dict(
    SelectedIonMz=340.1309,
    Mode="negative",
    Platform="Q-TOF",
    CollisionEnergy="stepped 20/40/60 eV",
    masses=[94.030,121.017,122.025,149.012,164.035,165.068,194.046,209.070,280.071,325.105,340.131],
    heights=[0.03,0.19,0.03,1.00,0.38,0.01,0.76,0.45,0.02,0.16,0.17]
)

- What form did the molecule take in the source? [M-H]-
- Identify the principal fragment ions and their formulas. 325.105 C17H15N3O4-; 209.070 C13H9N2O-; 194.046 C9H8NO4-; 164.035 C8H6NO3-
- Note: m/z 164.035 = C8H6NO3-
- Characteristic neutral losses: CH3 (a methyl radical) to 325.105
- Elemental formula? C18H19N3O4
- What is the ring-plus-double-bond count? 11
- Moieties: amide, methoxy, benzene ring, pyridine, imidazole
- Identity: N-[3-({imidazo[1,2-a]pyridin-2-yl}methoxy)-4-methoxyphenyl]-2-methoxyacetamide
- Inferred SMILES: COCC(=O)Nc1ccc(OC)c(OCc2cn3ccccc3n2)c1
